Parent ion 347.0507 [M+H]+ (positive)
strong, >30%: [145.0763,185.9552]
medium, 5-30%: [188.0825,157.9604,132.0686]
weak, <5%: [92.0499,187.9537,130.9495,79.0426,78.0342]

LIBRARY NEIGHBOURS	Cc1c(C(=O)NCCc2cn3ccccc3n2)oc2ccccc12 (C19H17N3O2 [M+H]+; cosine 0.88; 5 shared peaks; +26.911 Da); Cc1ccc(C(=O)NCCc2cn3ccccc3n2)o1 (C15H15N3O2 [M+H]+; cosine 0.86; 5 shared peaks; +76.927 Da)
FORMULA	C15H15BrN4O
SMILES	Cn1cc(Br)cc1C(=O)NCCc1nc2ccccc2[nH]1
INSTRUMENT	Bruker timsTOF Pro 2
COLLISION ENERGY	40 eV
CCS	176.2
